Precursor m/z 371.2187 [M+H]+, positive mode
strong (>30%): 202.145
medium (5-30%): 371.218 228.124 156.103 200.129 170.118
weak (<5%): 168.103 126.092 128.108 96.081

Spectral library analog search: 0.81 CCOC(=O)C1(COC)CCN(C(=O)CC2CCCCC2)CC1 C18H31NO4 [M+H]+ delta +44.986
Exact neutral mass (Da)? 370.2104
Candidate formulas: C19H34N2OS2 (+0.5 ppm), C14H27ClN10 (+1.5 ppm), C18H30N2O6 (+2.8 ppm), C16H30N6O2S (-9.9 ppm); 48 CHNOPSFCl formulas within 10 ppm
Elemental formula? C18H30N2O6
Fragment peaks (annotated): 228.124 C11H18NO4+; 202.145 C10H20NO3+; 200.129 C10H18NO3+; 170.118 C9H16NO2+; 156.103 C8H14NO2+
Which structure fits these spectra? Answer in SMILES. CCOC(=O)C1(COC)CCN(C(=O)NC2CCC(C(=O)O)CC2)CC1
Instrument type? Bruker timsTOF Pro 2
Which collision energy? 20 eV
CCS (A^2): 192.9
